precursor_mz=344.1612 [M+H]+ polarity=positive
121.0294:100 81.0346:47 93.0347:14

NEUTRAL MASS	343.1532
CANDIDATE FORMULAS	C9H23FN7O4P (+1.8 ppm), C18H21N3O4 (+2.1 ppm), C21H20F3N (-2.5 ppm), C12H30N3O2PS2 (+6.5 ppm), C15H25N3O4S (-7.7 ppm); 51 CHNOPSFCl formulas within 10 ppm
FORMULA	C18H21N3O4
PRECURSOR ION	C18H22N3O4+
FRAGMENTS	121.0294 C7H5O2+; 93.0347 C6H5O+; 81.0346 C5H5O+
SMILES	NC(=O)COc1ccccc1C(=O)N1CCN(Cc2ccco2)CC1
INSTRUMENT	Bruker timsTOF Pro 2
COLLISION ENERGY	60 eV
CCS	174.8
